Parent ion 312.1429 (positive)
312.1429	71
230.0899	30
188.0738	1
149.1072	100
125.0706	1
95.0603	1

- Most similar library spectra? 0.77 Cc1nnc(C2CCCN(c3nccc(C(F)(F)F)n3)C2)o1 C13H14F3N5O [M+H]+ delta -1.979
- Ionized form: [M+H]+
- Candidate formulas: C14H16F3N5 (-0.5 ppm), C10H22ClN5O4 (-1.3 ppm), C11H23ClFN5S (+3.1 ppm), C11H17F4N5O (-4.2 ppm); 12 CHNOPSFCl formulas within 5 ppm
- What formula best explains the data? C14H16F3N5
- Label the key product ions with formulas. 230.0899 C10H11F3N3+, 149.1072 C9H13N2+
- What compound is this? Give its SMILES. Cn1cc(C2CCCCN2c2cc(C(F)(F)F)ncn2)cn1
- Instrument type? Orbitrap ID-X
- Collision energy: NCE 20%
